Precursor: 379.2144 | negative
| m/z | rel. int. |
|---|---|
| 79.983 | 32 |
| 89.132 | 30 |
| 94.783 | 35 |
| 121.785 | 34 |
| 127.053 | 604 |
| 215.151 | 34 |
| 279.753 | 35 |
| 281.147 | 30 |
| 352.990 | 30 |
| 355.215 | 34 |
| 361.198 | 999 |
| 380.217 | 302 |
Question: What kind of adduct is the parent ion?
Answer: [M-H]-
Question: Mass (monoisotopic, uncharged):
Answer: 380.2212
Question: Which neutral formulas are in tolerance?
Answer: C15H28N10S (-0.6 ppm), C22H28N4O2 (+1.2 ppm), C20H33N2O3P (-3.2 ppm); 43 CHNOPSFCl formulas within 10 ppm
Question: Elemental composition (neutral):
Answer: C22H28N4O2
Question: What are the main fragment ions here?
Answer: 355.215 C20H27N4O2-
Question: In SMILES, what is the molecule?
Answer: CCc1cc(N2CCC(NC(=O)C3(O)CCc4ccccc4C3)CC2)ncn1
Question: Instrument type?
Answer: Bruker timsTOF Pro 2
Question: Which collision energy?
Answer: stepped 20/40/60 eV
Question: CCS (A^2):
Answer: 224.5
